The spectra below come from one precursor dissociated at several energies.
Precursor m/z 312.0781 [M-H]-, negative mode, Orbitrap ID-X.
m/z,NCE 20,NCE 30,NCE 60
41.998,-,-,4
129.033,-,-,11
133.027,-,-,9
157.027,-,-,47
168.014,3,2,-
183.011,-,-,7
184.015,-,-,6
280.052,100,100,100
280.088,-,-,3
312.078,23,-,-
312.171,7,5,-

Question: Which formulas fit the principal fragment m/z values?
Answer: 280.052 C15H7FN3O2-, 157.027 C8H3N3O-, 129.033 C7H3N3-
Question: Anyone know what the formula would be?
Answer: C16H12FN3O3
Question: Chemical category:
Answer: Benzenoids > Benzene and substituted derivatives > Benzophenones
Question: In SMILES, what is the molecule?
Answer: COC(=O)Nc1nc2ccc(C(=O)c3ccc(F)cc3)cc2[nH]1
Question: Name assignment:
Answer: Flubendazole
